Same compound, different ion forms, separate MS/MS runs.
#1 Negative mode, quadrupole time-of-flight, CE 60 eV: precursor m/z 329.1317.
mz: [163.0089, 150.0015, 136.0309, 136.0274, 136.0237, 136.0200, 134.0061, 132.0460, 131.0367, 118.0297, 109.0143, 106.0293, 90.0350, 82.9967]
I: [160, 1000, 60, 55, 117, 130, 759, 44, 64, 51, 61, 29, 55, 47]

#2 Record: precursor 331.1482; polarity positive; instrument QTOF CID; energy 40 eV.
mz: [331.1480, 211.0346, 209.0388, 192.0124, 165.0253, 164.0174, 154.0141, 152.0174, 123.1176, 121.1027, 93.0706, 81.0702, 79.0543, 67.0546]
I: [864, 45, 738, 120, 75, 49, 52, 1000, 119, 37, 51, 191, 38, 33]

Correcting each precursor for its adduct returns 330.1390 from 329.1317 as [M-H]-, 330.1409 from 331.1482 as [M+H]+.
What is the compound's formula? C18H22N2O2S
Write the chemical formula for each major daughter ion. from the [M-H]- precursor, 163.0089 C8H5NOS-; 150.0015 C7H4NOS-; 136.0237 C7H6NS-; 134.0061 C7H4NS-
Structure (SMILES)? CC(NC(=O)Cn1ccc(=O)c2sccc21)C1CC2CCC1C2
